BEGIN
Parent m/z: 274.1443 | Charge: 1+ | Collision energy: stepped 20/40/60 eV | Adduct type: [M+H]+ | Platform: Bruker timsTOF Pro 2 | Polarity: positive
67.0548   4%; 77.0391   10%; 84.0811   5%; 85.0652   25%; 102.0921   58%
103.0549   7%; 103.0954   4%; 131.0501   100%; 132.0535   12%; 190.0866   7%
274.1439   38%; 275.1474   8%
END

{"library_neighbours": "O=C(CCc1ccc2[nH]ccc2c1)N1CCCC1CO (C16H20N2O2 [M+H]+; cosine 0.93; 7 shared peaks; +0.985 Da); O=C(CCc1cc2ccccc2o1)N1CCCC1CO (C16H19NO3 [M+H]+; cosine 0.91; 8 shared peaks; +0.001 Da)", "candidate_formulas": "C16H19NO3 (+1.9 ppm), C14H21F2NS (+2.7 ppm), C14H16FN5 (-7.1 ppm); 13 CHNOPSFCl formulas within 10 ppm", "formula": "C16H19NO3", "diagnostic_ions": "77.0391 = phenyl", "groups": "amide, benzene ring, furan", "smiles": "O=C(CCc1cc2ccccc2o1)NCC1CCCO1"}
